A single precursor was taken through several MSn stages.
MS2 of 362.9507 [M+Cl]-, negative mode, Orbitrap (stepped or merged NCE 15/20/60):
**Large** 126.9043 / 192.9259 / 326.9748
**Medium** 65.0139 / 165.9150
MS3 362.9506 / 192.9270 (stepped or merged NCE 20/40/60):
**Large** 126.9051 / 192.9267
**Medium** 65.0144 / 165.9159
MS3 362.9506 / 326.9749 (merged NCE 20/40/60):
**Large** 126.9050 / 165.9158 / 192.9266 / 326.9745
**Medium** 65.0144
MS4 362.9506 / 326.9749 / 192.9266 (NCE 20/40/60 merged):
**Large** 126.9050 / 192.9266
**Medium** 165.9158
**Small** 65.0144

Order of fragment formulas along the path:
C10H9ClIN4O-, minus C7H7ClN2O gives C3H2IN2-
C10H9ClIN4O-, minus ClH gives C10H8IN4O-, minus C7H6N2O gives C3H2IN2-
Best-fit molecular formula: C10H9IN4O. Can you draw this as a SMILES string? O=C(NCc1ccccn1)c1[nH]ncc1I.
